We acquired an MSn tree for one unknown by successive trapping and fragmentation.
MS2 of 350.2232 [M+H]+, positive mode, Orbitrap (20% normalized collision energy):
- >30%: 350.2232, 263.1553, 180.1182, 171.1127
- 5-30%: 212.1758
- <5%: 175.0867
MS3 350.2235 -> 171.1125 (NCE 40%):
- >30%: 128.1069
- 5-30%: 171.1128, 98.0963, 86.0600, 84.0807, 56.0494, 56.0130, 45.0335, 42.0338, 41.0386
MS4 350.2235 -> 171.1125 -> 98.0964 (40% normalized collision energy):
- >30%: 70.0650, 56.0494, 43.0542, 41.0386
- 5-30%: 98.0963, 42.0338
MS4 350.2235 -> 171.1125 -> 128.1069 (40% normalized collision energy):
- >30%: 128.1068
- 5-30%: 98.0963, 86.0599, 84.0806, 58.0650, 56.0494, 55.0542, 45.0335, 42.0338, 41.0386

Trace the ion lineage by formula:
C19H29FN3O2+ -(C11H14FN)-> C8H15N2O2+ -(C2H3NO2)-> C6H12N+
C19H29FN3O2+ -(C11H14FN)-> C8H15N2O2+ -(CHNO)-> C7H14NO+
Based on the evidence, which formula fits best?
C19H28FN3O2
Give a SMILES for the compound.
C1CCN(C(=O)NC(C)CN2CCOCC2)C1Cc1ccc(F)cc1
